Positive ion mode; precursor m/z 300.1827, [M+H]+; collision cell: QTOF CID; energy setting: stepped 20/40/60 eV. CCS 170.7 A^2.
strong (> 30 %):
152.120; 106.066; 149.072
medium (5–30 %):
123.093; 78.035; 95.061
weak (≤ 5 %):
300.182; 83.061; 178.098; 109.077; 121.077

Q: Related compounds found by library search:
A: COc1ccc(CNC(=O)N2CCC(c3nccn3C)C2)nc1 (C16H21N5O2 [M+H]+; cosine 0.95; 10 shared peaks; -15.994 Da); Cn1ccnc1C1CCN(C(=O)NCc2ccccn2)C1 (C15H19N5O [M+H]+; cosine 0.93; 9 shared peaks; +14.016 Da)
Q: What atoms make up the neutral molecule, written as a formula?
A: C16H21N5O
Q: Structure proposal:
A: CC(NC(=O)N1CCC(c2nccn2C)C1)c1ccccn1
